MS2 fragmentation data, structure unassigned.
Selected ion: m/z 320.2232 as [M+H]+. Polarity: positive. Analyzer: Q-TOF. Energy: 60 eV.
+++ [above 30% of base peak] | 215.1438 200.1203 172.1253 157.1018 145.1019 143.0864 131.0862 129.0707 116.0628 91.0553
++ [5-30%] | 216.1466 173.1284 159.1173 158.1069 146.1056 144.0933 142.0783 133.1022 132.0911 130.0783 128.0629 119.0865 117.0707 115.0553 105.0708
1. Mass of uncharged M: 319.2147
2. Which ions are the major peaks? 215.1438 C15H19O+; 172.1253 C13H16+; 157.1018 C12H13+; 131.0862 C10H11+; 116.0628 C9H8+
3. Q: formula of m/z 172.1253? C13H16+
4. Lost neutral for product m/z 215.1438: C4H11NO2
5. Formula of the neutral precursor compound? C19H29NO3
6. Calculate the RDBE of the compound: 6
7. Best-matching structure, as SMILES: C1(C)(C)CCC(C)(C)c2ccc(C(=O)NCC(O)COC)cc21
